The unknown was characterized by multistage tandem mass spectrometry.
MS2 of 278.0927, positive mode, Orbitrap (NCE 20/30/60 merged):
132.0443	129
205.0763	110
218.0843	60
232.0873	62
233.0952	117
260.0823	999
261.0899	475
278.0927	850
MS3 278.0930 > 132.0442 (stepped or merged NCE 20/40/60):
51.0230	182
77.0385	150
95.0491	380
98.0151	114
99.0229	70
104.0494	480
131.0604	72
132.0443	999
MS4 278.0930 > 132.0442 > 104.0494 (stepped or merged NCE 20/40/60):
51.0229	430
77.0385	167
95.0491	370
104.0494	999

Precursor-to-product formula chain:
C16H12N3O2+ -(C8H6N2O)-> C8H6NO+ -(CO)-> C7H6N+
Q: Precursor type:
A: [M+H]+
Q: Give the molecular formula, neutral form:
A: C16H11N3O2
Q: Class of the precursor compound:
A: Indoles and derivatives / Hydroxyindoles
Q: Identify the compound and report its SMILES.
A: O=Nc1c(-c2c(O)[nH]c3ccccc23)[nH]c2ccccc12
Q: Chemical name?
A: INDIRUBIN-3'-MONOXIME
